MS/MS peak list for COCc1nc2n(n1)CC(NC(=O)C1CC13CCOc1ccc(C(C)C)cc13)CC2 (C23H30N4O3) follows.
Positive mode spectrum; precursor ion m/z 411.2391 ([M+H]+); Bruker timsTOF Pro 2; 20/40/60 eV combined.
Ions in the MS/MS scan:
122.0717/6; 134.0718/75; 136.0864/11; 151.0984/8; 157.0653/7; 186.0682/5; 187.0756/9; 199.0759/8; 199.1123/7; 337.1659/29
379.2126/43; 411.2396/100
CCS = 212.9
